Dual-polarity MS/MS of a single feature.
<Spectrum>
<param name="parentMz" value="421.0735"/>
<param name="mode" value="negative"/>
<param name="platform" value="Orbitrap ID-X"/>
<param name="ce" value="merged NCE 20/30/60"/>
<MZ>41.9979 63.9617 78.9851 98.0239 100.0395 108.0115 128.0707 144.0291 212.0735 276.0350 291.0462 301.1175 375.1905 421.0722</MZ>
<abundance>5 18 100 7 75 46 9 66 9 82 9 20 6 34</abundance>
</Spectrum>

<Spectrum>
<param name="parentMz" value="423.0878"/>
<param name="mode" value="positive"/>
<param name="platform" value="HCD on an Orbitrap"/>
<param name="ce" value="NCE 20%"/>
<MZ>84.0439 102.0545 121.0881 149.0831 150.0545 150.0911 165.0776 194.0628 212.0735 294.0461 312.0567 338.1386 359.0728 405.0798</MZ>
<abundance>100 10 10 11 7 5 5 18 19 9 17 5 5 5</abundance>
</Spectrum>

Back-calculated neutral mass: 422.0808 from 421.0735 as [M-H]-; 422.0805 from 423.0878 as [M+H]+.
Which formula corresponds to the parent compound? C15H22N2O8S2
Assign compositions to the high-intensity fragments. from the [M+H]+ precursor, 359.0728 C14H19N2O5S2+, 212.0735 C10H14NO2S+, 194.0628 C10H12NOS+, 102.0545 C4H8NO2+, 84.0439 C4H6NO+
Candidate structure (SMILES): Cc1ccc(S(=O)(=O)NC(CCC(=O)O)C(=O)O)c(C)c1N(C)S(C)(=O)=O
